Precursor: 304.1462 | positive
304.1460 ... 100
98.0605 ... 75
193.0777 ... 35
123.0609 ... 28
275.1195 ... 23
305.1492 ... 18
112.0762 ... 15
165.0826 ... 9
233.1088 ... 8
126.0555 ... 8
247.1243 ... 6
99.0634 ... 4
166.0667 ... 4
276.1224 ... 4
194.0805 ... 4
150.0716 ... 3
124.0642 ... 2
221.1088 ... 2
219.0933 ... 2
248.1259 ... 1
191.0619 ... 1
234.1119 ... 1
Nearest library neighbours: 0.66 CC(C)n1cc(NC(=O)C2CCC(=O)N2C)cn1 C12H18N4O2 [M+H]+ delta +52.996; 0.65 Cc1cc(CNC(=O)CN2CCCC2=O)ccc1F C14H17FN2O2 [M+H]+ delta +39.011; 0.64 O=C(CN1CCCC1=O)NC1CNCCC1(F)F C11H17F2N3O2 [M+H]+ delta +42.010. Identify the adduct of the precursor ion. [M+H]+. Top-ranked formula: C16H18FN3O2. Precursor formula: C16H19FN3O2+. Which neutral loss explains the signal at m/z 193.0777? C6H9NO. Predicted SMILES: C(c1noc(C2(C)CCC(=O)NC2)n1)c1cccc(C)c1F. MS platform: Bruker timsTOF Pro 2. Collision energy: 20 eV. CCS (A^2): 167.3.
